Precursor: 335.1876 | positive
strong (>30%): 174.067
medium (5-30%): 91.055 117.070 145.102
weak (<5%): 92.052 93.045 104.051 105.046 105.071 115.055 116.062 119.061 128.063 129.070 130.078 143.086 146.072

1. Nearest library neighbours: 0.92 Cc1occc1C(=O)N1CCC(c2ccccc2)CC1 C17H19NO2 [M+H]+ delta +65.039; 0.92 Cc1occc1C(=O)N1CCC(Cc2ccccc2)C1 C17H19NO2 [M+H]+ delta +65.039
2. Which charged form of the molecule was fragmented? [M+H]+
3. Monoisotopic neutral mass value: 334.1794
4. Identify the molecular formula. C20H22N4O
5. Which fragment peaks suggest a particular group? 91.055 = benzyl/tropylium
6. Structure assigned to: N-[(1-benzylcyclopropyl)methyl]-1-methyl-5-(1H-pyrrol-1-yl)-1H-pyrazole-4-carboxamide
7. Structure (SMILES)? c1cccn1-c1c(C(=O)NCC2(Cc3ccccc3)CC2)cnn1C
8. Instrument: Bruker timsTOF Pro 2
9. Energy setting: 40 eV
10. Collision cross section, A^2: 178.0
